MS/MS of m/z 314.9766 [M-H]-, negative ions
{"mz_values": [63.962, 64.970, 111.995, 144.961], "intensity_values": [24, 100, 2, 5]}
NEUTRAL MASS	315.9840
FORMULA	C12H10Cl2N2O2S
PRECURSOR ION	C12H9Cl2N2O2S-
FRAGMENTS	144.961 C6H3Cl2-, 64.970 HO2S-, 63.962 O2S-
GROUPS	sulfonamide, benzene ring, pyridine, aryl chloride
SMILES	O=S(=O)(NCc1ccncc1)c1cc(Cl)ccc1Cl
INSTRUMENT	Orbitrap ID-X
COLLISION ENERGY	NCE 60
